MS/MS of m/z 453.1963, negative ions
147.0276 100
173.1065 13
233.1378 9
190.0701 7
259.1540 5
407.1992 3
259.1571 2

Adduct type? [M+HCOO]-
Proposed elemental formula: C23H28N4OS
Calculate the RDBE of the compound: 12
Functional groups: urea, benzene ring, pyridine, piperidine, thiophene
Which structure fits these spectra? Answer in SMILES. Cc1c(C(C)NC(=O)NCC2CCN(c3ccncc3)CC2)sc2ccccc12
Which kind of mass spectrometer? Bruker timsTOF Pro 2
Energy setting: 40 eV
CCS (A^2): 213.7
